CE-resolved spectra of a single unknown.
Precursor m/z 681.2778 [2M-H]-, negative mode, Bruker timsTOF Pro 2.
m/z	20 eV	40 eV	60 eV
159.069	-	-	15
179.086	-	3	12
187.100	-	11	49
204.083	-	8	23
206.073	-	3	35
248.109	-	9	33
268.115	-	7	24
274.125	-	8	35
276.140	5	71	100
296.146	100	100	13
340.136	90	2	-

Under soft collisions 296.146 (C19H19FNO-) leads; under hard collisions 276.140 (C19H18NO-) leads.
Question: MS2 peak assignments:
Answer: 340.136 C20H19FNO3-, 296.146 C19H19FNO-, 276.140 C19H18NO-, 274.125 C16H17FNO2-, 204.083 C12H11FNO-, 159.069 C10H9NO-
Question: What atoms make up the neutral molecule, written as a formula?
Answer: C20H20FNO3
Question: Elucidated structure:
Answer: O=C(O)Cc1cccc(C(=O)N(Cc2ccccc2F)C2CCC2)c1
Question: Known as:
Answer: 2-(3-{cyclobutyl[(2-fluorophenyl)methyl]carbamoyl}phenyl)acetic acid
